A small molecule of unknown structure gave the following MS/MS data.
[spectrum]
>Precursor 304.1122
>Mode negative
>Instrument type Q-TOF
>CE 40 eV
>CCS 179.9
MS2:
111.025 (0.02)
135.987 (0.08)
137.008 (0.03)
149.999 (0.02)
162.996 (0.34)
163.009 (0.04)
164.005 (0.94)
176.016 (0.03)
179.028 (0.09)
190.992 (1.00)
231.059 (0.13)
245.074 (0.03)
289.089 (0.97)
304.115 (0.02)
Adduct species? [M-H]-. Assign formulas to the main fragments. 289.089 C14H15N3O2S-, 231.059 C12H11N2OS-, 190.992 C8H3N2O2S-, 164.005 C7H4N2OS-, 162.996 C7H3N2OS-. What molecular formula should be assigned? C15H19N3O2S. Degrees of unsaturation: 8. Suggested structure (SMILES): COc1ccc2nc(NC(=O)CC3CCNCC3)sc2c1.
